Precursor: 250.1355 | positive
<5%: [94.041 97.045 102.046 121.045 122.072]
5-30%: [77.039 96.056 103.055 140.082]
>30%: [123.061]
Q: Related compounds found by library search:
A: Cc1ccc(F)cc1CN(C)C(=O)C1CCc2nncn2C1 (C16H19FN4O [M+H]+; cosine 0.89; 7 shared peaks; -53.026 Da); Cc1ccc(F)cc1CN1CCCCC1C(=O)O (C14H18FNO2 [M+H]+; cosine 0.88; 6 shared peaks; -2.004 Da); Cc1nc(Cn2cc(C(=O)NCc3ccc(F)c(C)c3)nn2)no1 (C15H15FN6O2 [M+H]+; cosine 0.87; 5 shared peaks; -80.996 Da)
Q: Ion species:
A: [M+H]+
Q: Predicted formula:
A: C13H16FN3O
Q: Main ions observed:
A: 140.082 C6H10N3O+; 123.061 C8H8F+; 122.072 C6H8N3+; 103.055 C8H7+; 97.045 C6H6F+; 96.056 C4H6N3+; 77.039 C6H5+
Q: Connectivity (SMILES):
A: Cc1cccc(F)c1CNc1ccn(CCO)n1
Q: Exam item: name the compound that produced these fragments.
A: 2-(3-{[(2-fluoro-6-methylphenyl)methyl]amino}-1H-pyrazol-1-yl)ethan-1-ol
Q: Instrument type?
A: Bruker timsTOF Pro 2
Q: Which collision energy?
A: 40 eV
Q: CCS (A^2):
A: 152.9
